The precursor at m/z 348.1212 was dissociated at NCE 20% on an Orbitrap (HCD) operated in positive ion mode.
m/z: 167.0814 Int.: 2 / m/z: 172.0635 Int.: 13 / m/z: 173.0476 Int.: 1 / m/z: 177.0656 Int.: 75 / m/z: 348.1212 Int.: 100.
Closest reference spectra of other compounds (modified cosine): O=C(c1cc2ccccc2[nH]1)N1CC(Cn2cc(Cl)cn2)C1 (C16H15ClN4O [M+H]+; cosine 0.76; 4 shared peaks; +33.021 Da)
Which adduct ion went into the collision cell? [M+H]+
Predicted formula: C16H18ClN5O2
Proposed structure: O=C(Cn1cnc(C2CC2)cc1=O)N1CC(Cn2cc(Cl)cn2)C1
